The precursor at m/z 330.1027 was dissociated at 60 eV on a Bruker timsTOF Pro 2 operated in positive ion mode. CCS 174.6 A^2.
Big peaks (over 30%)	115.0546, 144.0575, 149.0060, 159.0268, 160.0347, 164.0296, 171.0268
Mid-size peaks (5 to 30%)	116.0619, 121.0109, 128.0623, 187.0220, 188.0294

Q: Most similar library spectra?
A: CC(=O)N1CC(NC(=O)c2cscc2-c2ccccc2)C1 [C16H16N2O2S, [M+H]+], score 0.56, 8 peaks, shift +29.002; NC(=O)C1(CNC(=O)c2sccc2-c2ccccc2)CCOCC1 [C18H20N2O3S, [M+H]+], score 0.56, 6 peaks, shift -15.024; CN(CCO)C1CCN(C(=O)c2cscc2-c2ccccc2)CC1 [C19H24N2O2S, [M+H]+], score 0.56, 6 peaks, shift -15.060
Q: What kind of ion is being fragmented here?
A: [M+H]+
Q: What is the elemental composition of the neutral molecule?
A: C15H15N5O2S
Q: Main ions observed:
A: 187.0220 C11H7OS+; 171.0268 C11H7S+; 160.0347 C10H8S+; 159.0268 C10H7S+
Q: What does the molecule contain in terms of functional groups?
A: amide; methoxy; benzene ring; thiophene
Q: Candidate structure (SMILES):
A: c1sc(CNC(=O)Cn2cnnn2)cc1-c1ccc(OC)cc1
